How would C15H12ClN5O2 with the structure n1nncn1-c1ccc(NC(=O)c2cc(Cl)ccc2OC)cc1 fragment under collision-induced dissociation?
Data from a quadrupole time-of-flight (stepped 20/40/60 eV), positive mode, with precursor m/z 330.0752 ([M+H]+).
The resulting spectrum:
picco 169.006: 1.00 "C8H6ClO2+"
picco 330.075: 0.49 "C15H13ClN5O2+"
picco 125.987: 0.25
picco 153.983: 0.19
picco 188.058: 0.12
picco 97.993: 0.06 "C5H3Cl+"
picco 111.000: 0.06 "C6H4Cl+"
picco 133.043: 0.05
picco 133.061: 0.05
picco 77.041: 0.05
picco 75.024: 0.04 "C6H3+"
picco 78.041: 0.04
Ion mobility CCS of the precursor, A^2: 186.1
